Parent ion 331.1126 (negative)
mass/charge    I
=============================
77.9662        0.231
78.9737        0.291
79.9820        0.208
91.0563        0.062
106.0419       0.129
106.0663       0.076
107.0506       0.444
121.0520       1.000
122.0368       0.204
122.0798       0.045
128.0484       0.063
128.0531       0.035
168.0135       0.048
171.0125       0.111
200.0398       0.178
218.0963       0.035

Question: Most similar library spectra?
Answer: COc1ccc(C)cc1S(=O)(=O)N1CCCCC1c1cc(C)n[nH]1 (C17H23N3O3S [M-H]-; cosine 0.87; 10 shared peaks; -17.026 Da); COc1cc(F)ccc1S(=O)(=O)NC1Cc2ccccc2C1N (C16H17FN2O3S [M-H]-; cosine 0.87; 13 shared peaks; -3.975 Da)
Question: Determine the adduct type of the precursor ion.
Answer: [M-H]-
Question: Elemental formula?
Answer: C17H20N2O3S
Question: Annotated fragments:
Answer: 200.0398 C8H10NO3S-; 171.0125 C7H7O3S-; 107.0506 C7H7O-; 106.0663 C7H8N-; 106.0419 C7H6O-; 79.9820 H2NO2S-; 78.9737 HNO2S-; 77.9662 NO2S-
Question: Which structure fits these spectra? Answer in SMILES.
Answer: COc1ccc(C)cc1S(=O)(=O)NC1Cc2ccccc2C1N
Question: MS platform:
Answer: Bruker timsTOF Pro 2
Question: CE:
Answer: 60 eV
Question: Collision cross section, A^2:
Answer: 177.5
